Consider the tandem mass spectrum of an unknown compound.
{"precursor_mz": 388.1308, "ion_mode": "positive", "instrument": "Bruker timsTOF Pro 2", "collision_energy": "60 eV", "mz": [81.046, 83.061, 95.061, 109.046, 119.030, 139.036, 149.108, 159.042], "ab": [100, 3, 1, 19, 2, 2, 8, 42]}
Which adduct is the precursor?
[M+H]+
Elemental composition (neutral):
C17H20F3N3O2S
Write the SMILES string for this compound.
O=S(=O)(Cc1ccccc1C(F)(F)F)NCc1ccn(C2CCCC2)n1
